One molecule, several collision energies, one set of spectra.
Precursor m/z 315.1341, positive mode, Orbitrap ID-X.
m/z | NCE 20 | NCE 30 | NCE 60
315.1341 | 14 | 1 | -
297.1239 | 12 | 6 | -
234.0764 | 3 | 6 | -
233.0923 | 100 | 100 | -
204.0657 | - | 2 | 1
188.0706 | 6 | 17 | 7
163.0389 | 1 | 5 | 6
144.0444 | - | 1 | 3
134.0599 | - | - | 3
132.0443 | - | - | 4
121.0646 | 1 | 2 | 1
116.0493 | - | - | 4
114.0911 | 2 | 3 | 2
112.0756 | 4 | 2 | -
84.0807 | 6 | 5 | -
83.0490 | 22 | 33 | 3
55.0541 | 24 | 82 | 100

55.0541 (C4H7+) becomes the base peak at high energy, while 233.0923 (C12H13N2O3+) holds that role at low energy.
1. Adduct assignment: [M+H]+
2. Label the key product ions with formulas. 297.1239 C17H17N2O3+; 233.0923 C12H13N2O3+; 188.0706 C11H10NO2+; 83.0490 C5H7O+; 55.0541 C4H7+
3. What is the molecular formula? C17H18N2O4
4. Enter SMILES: O=C(NCc1cc(-c2ccc3c(c2)OCCO3)on1)C1CCC1
